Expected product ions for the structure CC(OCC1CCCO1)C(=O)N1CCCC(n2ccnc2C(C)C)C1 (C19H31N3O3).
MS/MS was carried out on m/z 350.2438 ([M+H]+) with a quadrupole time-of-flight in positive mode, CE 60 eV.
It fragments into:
84.081 100
85.065 35
67.054 15
111.093 9
110.097 3
95.061 3
96.069 3
82.065 3
65.039 2
